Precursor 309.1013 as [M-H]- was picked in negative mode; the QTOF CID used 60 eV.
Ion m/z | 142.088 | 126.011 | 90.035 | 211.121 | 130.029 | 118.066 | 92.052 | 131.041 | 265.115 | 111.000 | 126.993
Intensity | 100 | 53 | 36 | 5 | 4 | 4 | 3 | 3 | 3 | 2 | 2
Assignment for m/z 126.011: C6H5ClN-
What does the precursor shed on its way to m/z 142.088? C8H6ClNO
Identify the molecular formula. C15H19ClN2O3
In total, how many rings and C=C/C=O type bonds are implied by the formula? 7
SMILES: CC1CN(C(=O)CNc2ccccc2Cl)CCC1C(=O)O
Name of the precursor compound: rac-(3R,4R)-1-{2-[(2-chlorophenyl)amino]acetyl}-3-methylpiperidine-4-carboxylic acid
